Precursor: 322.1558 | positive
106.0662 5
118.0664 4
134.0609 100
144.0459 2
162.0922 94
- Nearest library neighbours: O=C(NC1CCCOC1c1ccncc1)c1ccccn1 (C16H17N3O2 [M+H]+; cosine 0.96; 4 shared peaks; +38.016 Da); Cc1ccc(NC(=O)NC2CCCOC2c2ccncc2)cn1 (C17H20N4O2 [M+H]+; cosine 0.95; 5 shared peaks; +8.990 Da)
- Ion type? [M+H]+
- Which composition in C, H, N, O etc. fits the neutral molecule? C19H19N3O2
- Candidate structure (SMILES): n12ccccc1cc(C(=O)NC1CCCOC1c1ccncc1)c2
- Instrument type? Bruker timsTOF Pro 2
- Collision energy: 40 eV
- Collision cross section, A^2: 181.1
